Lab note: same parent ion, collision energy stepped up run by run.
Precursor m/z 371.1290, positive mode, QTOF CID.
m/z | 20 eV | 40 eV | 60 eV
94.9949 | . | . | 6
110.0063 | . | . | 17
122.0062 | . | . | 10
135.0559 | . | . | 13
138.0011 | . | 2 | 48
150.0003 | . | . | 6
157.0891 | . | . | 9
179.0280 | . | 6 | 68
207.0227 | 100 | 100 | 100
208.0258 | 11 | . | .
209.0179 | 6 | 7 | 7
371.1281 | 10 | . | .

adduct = [M+H]+
fragments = 179.0280 C8H7N2OS+
formula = C17H18N6O2S
smiles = Cc1c(C(=O)N2CCN(c3cnccn3)CC2)sc2ncn(C)c(=O)c12
name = 3,5-dimethyl-6-[4-(pyrazin-2-yl)piperazine-1-carbonyl]-3H,4H-thieno[2,3-d]pyrimidin-4-one
